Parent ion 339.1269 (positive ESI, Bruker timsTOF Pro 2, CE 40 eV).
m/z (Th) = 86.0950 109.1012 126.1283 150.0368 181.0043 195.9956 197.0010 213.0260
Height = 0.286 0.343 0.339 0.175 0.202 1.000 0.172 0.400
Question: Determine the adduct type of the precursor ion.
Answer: [M+H]+
Question: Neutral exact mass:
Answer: 338.1197
Question: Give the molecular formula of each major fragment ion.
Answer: 195.9956 C9H4ClFNO+, 126.1283 C8H16N+, 109.1012 C8H13+, 86.0950 C5H12N+
Question: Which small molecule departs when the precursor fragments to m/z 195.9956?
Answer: C8H17NO
Question: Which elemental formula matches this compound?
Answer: C17H20ClFN2O2
Question: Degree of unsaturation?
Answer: 8
Question: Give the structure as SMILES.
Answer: CC1(C)CC(NC(=O)c2[nH]c3ccc(F)cc3c2Cl)C(C)(C)O1
Question: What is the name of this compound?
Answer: 3-chloro-5-fluoro-N-(2,2,5,5-tetramethyloxolan-3-yl)-1H-indole-2-carboxamide
